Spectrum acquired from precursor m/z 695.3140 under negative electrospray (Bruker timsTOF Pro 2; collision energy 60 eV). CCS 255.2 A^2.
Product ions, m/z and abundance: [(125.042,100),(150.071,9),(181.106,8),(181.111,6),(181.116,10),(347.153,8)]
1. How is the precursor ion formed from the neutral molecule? [2M-H]-
2. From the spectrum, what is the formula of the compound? C17H21FN4O3
3. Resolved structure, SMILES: Cc1ccc(F)c(OCC(=O)N(C)CC2OCCC2c2ncn[nH]2)c1
